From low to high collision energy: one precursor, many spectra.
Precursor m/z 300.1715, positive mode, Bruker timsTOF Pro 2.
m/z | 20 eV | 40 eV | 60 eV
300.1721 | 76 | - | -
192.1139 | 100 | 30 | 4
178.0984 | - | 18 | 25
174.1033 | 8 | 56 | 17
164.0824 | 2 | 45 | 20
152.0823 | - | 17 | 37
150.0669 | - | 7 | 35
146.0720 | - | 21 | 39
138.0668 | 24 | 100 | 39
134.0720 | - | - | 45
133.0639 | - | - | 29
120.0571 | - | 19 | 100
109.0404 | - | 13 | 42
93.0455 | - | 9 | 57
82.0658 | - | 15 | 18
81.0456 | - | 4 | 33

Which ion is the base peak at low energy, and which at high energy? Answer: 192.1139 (C10H14N3O+) and 120.0571 (C6H6N3+), respectively.
adduct: [M+H]+
fragments: 192.1139 C10H14N3O+, 178.0984 C9H12N3O+, 174.1033 C10H12N3+, 164.0824 C8H10N3O+, 152.0823 C7H10N3O+, 150.0669 C7H8N3O+, 146.0720 C8H8N3+, 138.0668 C6H8N3O+
formula: C17H21N3O2
smiles: Cc1ccc(OC2CCN(c3nccc(CO)n3)CC2)cc1
